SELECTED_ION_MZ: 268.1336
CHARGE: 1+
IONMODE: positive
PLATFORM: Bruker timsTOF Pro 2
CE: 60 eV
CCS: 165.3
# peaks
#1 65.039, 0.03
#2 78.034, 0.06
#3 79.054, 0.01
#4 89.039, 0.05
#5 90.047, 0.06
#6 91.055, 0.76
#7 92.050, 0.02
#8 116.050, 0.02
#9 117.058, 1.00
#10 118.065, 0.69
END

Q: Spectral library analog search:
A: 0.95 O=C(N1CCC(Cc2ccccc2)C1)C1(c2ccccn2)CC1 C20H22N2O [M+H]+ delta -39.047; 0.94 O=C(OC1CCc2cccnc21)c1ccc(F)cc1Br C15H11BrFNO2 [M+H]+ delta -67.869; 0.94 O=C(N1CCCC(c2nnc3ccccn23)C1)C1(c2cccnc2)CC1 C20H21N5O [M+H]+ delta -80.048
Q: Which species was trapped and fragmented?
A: [M+H]+
Q: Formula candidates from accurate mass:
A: C17H17NO2 (+1.5 ppm), C7H15F2N7O2 (+3.0 ppm), C12H17F4NO (+6.4 ppm); 17 CHNOPSFCl formulas within 10 ppm
Q: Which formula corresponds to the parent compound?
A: C17H17NO2
Q: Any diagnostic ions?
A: 91.055 = benzyl/tropylium
Q: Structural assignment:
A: CCc1ccc(C(=O)OC2CCc3cccnc32)cc1
